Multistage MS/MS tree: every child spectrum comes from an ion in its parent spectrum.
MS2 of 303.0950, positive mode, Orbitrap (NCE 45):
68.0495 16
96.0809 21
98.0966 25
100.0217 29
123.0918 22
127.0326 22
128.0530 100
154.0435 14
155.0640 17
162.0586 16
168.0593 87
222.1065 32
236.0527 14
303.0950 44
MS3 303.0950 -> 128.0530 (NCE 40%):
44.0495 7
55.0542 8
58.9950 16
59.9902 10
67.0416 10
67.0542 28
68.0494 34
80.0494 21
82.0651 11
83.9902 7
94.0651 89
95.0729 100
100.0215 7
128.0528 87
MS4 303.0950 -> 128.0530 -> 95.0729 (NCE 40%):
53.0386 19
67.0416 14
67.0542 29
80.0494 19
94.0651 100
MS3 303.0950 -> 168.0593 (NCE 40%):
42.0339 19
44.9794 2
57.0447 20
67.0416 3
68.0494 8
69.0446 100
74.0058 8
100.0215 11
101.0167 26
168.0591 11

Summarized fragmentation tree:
C11H19N4O2S2+ -(C5H9N3O2S)-> C6H10NS+ -(HS)-> C6H9N+
C11H19N4O2S2+ -(C4H9NO2S)-> C7H10N3S+
What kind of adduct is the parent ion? [M+H]+. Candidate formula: C11H18N4O2S2. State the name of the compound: [1-(3-cyclopropyl-1,2,4-thiadiazol-5-yl)piperidin-3-yl]methanesulfonamide. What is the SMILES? NS(=O)(=O)CC1CCCN(c2nc(C3CC3)ns2)C1.
